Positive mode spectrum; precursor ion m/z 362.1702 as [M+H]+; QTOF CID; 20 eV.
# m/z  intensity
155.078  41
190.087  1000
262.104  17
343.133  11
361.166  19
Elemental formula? C18H23N3O5. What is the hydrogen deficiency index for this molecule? 9. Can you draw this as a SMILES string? CC(OC(=O)c1ccc(N2CCOCC2)cc1)C(=O)NC(=O)NC1CC1. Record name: 1-[(cyclopropylcarbamoyl)amino]-1-oxopropan-2-yl 4-(morpholin-4-yl)benzoate.
